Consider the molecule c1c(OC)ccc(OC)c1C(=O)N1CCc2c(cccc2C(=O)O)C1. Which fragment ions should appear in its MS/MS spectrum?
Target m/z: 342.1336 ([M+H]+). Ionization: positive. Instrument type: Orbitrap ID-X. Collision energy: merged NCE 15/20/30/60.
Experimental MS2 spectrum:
**strong [over 30%]** 165.055
**medium [5 to 30%]** 342.134; 168.042; 125.060; 122.036; 109.065; 95.049; 79.054
**weak [up to 5%]** 150.031; 107.049; 94.041; 92.025; 77.038
